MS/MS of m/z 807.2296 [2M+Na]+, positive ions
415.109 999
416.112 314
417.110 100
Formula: C22H20N2O3S
Precursor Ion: C44H40N4NaO6S2+
Rdbe: 14
Instrument: Bruker timsTOF Pro 2
Collision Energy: 20 eV
Ccs: 259.7
